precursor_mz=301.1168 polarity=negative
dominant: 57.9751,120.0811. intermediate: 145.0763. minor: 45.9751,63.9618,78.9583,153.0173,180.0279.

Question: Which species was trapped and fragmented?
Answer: [M-H]-
Question: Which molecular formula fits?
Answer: C17H19FN2S
Question: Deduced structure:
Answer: Cc1ccc(C)c(NC(=S)NCCc2ccc(F)cc2)c1
Question: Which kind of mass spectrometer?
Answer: Orbitrap ID-X
Question: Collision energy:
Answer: NCE 60%
